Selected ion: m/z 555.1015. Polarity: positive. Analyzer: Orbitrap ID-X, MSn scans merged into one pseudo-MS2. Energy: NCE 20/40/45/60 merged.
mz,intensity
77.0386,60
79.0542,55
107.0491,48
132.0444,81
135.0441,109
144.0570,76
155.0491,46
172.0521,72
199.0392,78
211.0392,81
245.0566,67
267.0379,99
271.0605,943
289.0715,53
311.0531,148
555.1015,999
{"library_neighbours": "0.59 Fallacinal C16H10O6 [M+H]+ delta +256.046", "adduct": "[M+Na]+", "neutral_mass": "532.1118", "candidate_formulas": "C19H27ClF6O6S (+0.3 ppm), C11H23ClF6N6O9 (+0.7 ppm), C27H20N2O10 (+0.9 ppm), C16H25ClF3N8O3PS (-4.8 ppm); 330 CHNOPSFCl formulas within 5 ppm", "formula": "C27H20N2O10", "precursor_ion": "C27H20N2NaO10+", "fragments": "311.0531 C15H12NaO6+; 271.0605 C15H11O5+; 267.0379 C12H8N2NaO4+; 211.0392 C13H7O3+; 199.0392 C12H7O3+; 144.0570 C10H8O+; 135.0441 C8H7O2+; 132.0444 C8H6NO+", "class": "Benzene and substituted derivatives / Diphenylethers", "groups": "ester, lactam, imide, aldehyde, phenol, methoxy, benzene ring", "name": "Dethiosecoemestrin", "smiles": "COc1ccc(C(=O)OC2C=COC=C3C=C4C(=O)N(C)C(=O)C(=O)N4C32)cc1Oc1cc(C=O)ccc1O", "reported_from": "Aspergillus striatus, Aspergillus foveolatus"}
